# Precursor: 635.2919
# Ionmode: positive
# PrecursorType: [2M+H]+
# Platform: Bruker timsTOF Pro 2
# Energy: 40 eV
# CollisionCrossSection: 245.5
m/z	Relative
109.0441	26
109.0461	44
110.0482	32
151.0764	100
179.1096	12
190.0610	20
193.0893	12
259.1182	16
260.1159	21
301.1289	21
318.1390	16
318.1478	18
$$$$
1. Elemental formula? C18H20FNO3
2. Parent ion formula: C36H41F2N2O6+
3. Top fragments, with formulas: 190.0610 C11H10O3+, 109.0441 C7H6F+
4. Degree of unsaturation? 9
5. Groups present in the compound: amide, methoxy, benzene ring, aryl fluoride
6. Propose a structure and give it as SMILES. COc1ccc(CCC(=O)NCc2ccc(F)cc2)cc1OC
